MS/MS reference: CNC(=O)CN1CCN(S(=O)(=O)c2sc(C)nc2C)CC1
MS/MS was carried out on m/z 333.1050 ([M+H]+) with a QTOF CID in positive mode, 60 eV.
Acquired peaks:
intense at m/z 83.0604 [C4H7N2+] 97.0766 [C5H9N2+] 99.0919 [C5H11N2+] 126.0381.
moderate at m/z 68.0495 [C4H6N+] 70.0657 [C4H8N+] 70.9959 80.0487 [C5H6N+] 82.0529 [C4H6N2+] 84.0680 [C4H8N2+] 85.0115 96.0695 [C5H8N2+] 112.0207 [C5H6NS+] 175.9851 [C5H6NO2S2+].
faint at m/z 81.0447 [C4H5N2+] 82.0642 [C5H8N+].
